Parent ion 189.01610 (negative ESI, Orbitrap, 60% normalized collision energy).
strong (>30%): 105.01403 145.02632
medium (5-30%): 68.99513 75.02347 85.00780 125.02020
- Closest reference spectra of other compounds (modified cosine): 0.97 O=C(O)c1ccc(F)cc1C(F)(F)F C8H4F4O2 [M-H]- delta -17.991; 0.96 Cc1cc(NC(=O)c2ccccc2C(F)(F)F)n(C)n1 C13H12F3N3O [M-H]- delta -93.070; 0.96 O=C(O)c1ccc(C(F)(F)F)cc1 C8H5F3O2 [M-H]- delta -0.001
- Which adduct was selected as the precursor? [M-H]-
- What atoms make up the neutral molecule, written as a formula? C8H5F3O2
- Parent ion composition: C8H4F3O2-
- Identify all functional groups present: carboxylic acid, benzene ring, trifluoromethyl
- Name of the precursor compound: 3-(Trifluoromethyl)benzoic acid
- Enter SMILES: O=C(O)c1cccc(C(F)(F)F)c1
